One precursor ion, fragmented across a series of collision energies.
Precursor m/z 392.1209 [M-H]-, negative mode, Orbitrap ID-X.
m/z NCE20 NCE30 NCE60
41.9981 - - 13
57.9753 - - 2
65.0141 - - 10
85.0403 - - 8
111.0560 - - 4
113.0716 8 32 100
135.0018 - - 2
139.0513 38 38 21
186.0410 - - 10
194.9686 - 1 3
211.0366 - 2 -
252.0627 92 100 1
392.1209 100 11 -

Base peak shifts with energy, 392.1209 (C17H22N5O2S2-) first, then 113.0716 (C5H9N2O-) at the top of the ramp.
formula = C17H23N5O2S2
class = Organic acids and derivatives > Carboxylic acids and derivatives > Amino acids, peptides, and analogues
name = A66
smiles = CC(C)(C)c1nc(-c2sc(NC(=O)N3CCCC3C(N)=O)nc2C)cs1
